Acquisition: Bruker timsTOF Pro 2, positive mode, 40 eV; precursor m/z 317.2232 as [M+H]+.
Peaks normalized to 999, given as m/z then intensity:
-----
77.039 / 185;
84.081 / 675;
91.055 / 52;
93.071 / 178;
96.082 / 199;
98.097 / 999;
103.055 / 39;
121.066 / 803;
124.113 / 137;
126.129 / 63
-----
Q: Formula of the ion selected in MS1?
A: C19H29N2O2+
Q: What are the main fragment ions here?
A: 121.066 C8H9O+, 98.097 C6H12N+, 96.082 C6H10N+, 84.081 C5H10N+, 77.039 C6H5+
Q: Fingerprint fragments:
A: 84.081 = tetrahydropyridinium (piperidine type); 77.039 = phenyl
Q: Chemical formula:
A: C19H28N2O2
Q: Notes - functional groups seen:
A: amide; tertiary amine; benzene ring; piperidine; pyrrolidine
Q: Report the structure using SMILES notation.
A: CC(Oc1ccccc1)C(=O)N1CCC(CN2CCCC2)CC1
